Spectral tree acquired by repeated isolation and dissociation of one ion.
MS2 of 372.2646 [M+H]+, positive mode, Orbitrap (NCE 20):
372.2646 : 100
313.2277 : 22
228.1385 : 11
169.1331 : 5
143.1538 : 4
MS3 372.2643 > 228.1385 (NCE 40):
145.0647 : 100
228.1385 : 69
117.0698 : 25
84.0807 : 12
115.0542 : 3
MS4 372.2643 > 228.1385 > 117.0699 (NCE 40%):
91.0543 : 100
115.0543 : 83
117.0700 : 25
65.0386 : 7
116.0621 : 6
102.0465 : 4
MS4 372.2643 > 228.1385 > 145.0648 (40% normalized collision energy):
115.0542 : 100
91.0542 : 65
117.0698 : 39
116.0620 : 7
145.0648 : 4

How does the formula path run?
C22H34N3O2+ -(C7H16N2O)-> C15H18NO+ -(C6H9NO)-> C9H9+
C22H34N3O2+ -(C7H16N2O)-> C15H18NO+ -(C5H9N)-> C10H9O+
{"formula": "C22H33N3O2", "smiles": "CC(=O)NC(CC(=O)N1CCCC1CN1CCCCC1)c1ccc(C)cc1"}
